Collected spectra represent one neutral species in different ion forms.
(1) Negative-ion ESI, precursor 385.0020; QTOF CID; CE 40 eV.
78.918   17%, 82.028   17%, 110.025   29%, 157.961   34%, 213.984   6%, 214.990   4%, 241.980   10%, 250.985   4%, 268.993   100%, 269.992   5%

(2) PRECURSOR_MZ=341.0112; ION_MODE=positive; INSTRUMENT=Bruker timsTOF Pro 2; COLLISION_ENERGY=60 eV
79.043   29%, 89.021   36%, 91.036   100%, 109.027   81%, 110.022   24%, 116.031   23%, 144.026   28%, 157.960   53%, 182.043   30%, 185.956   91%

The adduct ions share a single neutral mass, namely 340.0038 from 385.0020 as [M+HCOO]-; 340.0039 from 341.0112 as [M+H]+.
Give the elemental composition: C11H12BrF3N2O2
Annotated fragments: from the [M+HCOO]- precursor, 268.993 C10H10BrN2O2-; 157.961 C5H5BrN-; 110.025 C5H4NO2-; 82.028 C4H4NO-; 78.918 Br-
Give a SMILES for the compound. Cn1cc(Br)cc1C(=O)N1CCC(O)(C(F)(F)F)C1
What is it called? 1-(4-bromo-1-methyl-1H-pyrrole-2-carbonyl)-3-(trifluoromethyl)pyrrolidin-3-ol
